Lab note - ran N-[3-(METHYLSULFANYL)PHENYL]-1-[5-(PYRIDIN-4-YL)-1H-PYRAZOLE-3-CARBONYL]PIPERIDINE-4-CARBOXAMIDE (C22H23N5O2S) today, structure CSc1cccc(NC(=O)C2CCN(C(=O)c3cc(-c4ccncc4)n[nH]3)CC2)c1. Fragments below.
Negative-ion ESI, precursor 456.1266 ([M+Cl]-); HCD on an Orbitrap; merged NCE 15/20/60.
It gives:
INTENSE: m/z 138.0385	144.0569	281.1053	420.1501
MODERATE: m/z 123.0150	133.0772	187.0628	249.1072
